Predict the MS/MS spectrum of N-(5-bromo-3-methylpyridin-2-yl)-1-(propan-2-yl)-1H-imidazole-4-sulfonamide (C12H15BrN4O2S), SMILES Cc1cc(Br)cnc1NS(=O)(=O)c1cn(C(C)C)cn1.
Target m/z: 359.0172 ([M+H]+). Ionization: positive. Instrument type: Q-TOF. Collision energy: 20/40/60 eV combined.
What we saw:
mz,intensity
359.0176,100
173.0387,74
185.9793,63
130.9913,28
107.0612,12
191.0489,8
109.0763,8
158.9679,6
295.0567,5
157.9595,5
87.0016,5
80.0501,5
184.9704,3
149.0025,3
114.9964,2
111.0921,2
CCS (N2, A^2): 173.5
